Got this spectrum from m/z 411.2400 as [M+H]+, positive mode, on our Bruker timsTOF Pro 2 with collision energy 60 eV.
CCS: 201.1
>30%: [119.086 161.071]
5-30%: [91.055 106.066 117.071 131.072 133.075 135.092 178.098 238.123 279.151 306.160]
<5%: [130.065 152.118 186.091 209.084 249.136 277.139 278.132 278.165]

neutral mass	410.2318
precursor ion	C23H31N4O3+
diagnostic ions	91.055 = benzyl/tropylium
formula	C23H30N4O3
rdbe	11
groups	amide; benzene ring; morpholine; pyrazole
smiles	CCc1ccc(CC(=O)NCC2CCn3ncc(C(=O)N4CCOCC4)c3C2)cc1
name	2-(4-ethylphenyl)-N-{[3-(morpholine-4-carbonyl)-4H,5H,6H,7H-pyrazolo[1,5-a]pyridin-5-yl]methyl}acetamide
